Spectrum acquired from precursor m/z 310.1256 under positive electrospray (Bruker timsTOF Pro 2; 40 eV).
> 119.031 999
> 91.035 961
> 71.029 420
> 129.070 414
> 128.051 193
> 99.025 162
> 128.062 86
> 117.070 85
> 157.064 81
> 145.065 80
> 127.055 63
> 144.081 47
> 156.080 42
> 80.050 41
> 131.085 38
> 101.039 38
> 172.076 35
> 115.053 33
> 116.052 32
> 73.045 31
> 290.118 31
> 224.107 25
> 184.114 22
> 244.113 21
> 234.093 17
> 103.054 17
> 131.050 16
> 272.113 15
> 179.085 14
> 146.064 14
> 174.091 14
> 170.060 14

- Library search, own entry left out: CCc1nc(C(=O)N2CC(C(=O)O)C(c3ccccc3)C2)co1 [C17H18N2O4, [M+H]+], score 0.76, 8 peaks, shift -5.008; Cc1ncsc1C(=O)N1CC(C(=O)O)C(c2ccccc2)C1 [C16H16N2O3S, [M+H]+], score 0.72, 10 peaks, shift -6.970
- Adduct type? [M+H]+
- Elemental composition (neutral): C16H17F2NO3
- Which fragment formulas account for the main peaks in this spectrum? 129.070 C10H9+; 128.062 C10H8+; 128.051 C6H7FNO+; 119.031 C5H5F2O+; 117.070 C9H9+; 99.025 C5H4FO+; 91.035 C4H5F2+; 71.029 C4H4F+
- Predicted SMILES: O=C(N1CC(C(=O)O)C(c2ccccc2)C1)C1(C(F)F)CC1
